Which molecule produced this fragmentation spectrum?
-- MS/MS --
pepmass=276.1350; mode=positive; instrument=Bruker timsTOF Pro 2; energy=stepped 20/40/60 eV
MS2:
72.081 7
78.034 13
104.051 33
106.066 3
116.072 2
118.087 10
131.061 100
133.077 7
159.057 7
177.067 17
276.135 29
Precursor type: [M+H]+
Q: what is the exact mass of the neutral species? 275.1270
Which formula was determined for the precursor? C14H18N3O3+
Fragment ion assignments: 159.057 C9H7N2O+; 133.077 C8H9N2+; 131.061 C8H7N2+; 118.087 C5H12NO2+; 104.051 C7H6N+; 78.034 C5H4N+; 72.081 C4H10N+
Assign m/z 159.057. C9H7N2O+
m/z 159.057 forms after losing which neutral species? C5H11NO2
Which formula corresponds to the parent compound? C14H17N3O3
Rings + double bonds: 8
Present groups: carboxylic acid; amide; pyridine; pyrazole
Deduced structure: CCN(C(=O)Cc1cnn2ccccc12)C(C)C(=O)O
